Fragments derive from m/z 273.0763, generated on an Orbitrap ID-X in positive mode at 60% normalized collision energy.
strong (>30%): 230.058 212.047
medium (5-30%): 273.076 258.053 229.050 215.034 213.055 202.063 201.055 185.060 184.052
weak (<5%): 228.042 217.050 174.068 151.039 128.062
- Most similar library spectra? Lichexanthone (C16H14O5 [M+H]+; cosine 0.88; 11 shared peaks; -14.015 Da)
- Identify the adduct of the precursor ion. [M+H]+
- Formula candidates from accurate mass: C10H15F3O3S (-1.4 ppm), C15H12O5 (+2.0 ppm), C12H13FO6 (-2.2 ppm), C8H9F5N4O (-2.3 ppm), C10H13ClF4N2 (-4.8 ppm); 17 CHNOPSFCl formulas within 5 ppm
- State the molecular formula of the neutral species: C15H12O5
- Can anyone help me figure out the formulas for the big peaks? 258.053 C14H10O5+; 230.058 C13H10O4+; 229.050 C13H9O4+; 212.047 C13H8O3+; 201.055 C12H9O3+
- Assigned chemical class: Organoheterocyclic compounds > Benzopyrans > 1-benzopyrans
- Metabolite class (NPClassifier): Polyketides / Xanthones
- Candidate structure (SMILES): COc1cc(O)c2c(=O)c3c(C)cc(O)cc3oc2c1
- Identify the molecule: Griseoxanthone C
